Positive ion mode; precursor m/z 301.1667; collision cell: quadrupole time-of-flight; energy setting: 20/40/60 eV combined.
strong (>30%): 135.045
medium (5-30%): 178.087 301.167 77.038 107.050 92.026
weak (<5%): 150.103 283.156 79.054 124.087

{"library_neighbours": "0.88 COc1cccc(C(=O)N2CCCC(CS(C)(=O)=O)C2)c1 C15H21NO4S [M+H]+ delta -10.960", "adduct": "[M+H]+", "neutral_mass": "300.1586", "formula": "C16H20N4O2", "smiles": "COc1ccc(C(=O)NCCNc2nc(C)cnc2C)cc1"}
